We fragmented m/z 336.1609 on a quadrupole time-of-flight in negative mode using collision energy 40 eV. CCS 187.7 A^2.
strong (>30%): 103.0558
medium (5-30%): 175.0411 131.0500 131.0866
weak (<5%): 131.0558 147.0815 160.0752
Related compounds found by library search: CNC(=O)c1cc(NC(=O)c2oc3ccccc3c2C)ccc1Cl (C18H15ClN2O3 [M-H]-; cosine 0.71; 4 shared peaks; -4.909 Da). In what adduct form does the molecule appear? [M-H]-. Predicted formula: C21H23NO3. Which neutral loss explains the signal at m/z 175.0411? C11H15N. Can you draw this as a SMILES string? Cc1cccc(CC2CN(C(=O)CC(C(=O)O)c3ccccc3)C2)c1.
